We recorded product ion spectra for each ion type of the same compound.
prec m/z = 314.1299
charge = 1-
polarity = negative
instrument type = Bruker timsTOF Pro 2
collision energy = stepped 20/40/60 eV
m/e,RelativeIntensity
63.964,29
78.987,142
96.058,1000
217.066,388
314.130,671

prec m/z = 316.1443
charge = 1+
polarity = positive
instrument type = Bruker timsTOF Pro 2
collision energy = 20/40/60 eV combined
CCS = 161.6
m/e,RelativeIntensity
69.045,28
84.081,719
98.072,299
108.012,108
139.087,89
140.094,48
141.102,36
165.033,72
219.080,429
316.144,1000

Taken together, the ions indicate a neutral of 315.1372 from 314.1299 as [M-H]-; 315.1370 from 316.1443 as [M+H]+.
formula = C12H21N5O3S
fragments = from the [M-H]- precursor, 217.066 C8H13N2O3S-; 96.058 C4H6N3-; 78.987 CH3O2S-
smiles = Cc1nc(C)nn1C1CCCN(C(=O)CNS(C)(=O)=O)C1
name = N-{2-[3-(3,5-dimethyl-1H-1,2,4-triazol-1-yl)piperidin-1-yl]-2-oxoethyl}methanesulfonamide
